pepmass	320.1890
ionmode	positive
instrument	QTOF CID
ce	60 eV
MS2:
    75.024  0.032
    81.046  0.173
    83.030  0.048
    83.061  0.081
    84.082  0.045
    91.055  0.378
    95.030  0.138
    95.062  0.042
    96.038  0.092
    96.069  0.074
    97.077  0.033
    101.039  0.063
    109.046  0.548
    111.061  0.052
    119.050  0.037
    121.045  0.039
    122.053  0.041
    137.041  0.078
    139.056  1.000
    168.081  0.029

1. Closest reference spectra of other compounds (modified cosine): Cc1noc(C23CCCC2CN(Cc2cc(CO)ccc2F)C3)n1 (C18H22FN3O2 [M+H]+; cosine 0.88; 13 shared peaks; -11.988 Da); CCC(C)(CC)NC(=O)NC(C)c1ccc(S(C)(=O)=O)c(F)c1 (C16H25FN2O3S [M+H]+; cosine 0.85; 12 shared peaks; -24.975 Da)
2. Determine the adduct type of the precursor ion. [M+H]+
3. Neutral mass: 319.1808
4. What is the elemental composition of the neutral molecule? C16H22FN5O
5. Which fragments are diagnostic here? 109.046 = fluorobenzyl
6. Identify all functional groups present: alcohol; tertiary amine; benzene ring; pyrrolidine; aryl fluoride
7. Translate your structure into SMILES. CN(C)C1CN(Cc2cc(CO)ccc2F)CC1n1ccnn1
